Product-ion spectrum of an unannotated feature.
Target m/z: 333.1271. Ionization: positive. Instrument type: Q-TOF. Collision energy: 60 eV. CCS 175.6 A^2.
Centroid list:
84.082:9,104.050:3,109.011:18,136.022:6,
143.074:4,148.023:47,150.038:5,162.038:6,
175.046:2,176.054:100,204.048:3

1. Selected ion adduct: [M+H]+
2. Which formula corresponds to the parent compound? C17H20N2O3S
3. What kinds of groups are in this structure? carboxylic acid, amide, benzene ring, piperidine, thiazole
4. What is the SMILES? O=C(O)C1CCCCN1C(=O)CCCc1nc2ccccc2s1
